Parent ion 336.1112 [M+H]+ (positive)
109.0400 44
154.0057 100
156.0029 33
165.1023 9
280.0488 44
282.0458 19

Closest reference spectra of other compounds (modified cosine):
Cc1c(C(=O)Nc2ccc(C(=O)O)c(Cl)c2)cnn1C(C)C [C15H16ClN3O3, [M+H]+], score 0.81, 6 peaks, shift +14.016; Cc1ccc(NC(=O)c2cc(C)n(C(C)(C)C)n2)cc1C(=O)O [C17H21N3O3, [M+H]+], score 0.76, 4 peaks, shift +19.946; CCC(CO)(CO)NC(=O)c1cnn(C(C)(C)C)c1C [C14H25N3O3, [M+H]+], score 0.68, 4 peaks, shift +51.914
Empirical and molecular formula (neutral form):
C16H18ClN3O3
From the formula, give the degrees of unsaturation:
9
Resolved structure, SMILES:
Cc1cc(C(=O)Nc2ccc(C(=O)O)c(Cl)c2)nn1C(C)(C)C
Instrument:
Bruker timsTOF Pro 2
CE:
20 eV
Collision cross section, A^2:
186.7
